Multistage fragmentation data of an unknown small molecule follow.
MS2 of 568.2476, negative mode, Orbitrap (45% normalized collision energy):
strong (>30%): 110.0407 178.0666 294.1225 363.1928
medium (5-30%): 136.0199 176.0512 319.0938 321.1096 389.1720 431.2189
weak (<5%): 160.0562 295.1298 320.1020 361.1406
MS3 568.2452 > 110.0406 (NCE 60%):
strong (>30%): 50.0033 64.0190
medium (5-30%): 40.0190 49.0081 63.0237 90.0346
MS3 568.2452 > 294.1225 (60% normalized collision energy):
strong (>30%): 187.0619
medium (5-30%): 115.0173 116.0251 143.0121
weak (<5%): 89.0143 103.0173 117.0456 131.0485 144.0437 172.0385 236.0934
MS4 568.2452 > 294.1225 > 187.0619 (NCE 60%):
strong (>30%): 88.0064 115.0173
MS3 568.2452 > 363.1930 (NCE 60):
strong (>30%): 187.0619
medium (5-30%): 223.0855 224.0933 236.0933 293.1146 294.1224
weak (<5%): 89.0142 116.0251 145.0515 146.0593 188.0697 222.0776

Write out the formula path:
C31H31FN7O3- -(C25H26N6O3)-> C6H5FN-
C31H31FN7O3- -(C14H15FN4O)-> C17H16N3O2-
C31H31FN7O3- -(C11H8FNO2)-> C20H23N6O-
1. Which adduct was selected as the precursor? [M-H]-
2. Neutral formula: C31H32FN7O3
3. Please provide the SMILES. CN(C)C(=O)c1cc2cnc(Nc3ccc(NC(=O)C4(C(=O)Nc5ccc(F)cc5)CC4)cc3)nc2n1C1CCCC1
4. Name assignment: CDK9-IN-8
